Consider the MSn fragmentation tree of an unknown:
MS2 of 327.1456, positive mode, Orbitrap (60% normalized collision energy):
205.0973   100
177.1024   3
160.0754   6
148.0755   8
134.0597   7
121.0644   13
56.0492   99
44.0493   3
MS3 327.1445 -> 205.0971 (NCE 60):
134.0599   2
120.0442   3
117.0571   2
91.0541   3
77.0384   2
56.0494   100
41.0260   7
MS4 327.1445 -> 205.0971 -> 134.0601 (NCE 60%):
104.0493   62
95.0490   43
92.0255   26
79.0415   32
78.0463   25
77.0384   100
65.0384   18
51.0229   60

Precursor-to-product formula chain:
C17H19N4O3+ -(C6H6N2O)-> C11H13N2O2+ -(C3H5NO)-> C8H8NO+
Which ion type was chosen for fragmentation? [M+H]+. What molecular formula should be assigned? C17H18N4O3. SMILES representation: COc1ccccc1N1CCN(CC(=O)Nc2cccnc2)C1=O.
